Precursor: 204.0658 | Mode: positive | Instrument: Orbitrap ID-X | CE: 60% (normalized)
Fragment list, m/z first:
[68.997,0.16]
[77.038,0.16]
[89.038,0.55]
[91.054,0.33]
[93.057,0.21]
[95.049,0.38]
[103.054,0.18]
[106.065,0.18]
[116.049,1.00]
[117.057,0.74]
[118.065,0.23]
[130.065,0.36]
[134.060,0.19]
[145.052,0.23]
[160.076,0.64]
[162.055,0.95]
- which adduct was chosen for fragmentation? [M+H]+
- PRECURSOR_FORMULA: C11H10NO3+
- Which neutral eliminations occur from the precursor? CO2 (carbon dioxide) to 160.076
- Neutral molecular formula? C11H9NO3
- Rings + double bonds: 8
- SMILES: Cn1c(C(=O)O)cc(=O)c2ccccc21
